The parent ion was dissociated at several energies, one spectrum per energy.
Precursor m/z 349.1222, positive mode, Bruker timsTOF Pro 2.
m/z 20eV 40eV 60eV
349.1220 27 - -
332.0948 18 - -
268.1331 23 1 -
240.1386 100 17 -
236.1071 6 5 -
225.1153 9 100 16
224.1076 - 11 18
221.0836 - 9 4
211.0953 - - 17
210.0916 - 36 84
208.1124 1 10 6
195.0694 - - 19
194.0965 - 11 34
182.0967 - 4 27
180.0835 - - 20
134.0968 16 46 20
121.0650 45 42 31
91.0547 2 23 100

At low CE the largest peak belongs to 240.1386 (C16H18NO+); by high CE, 91.0547 (C7H7+) is largest.
1. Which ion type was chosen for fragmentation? [M+H]+
2. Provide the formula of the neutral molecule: C17H20N2O4S
3. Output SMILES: COc1ccccc1CC(=O)Nc1cc(S(N)(=O)=O)cc(C)c1C
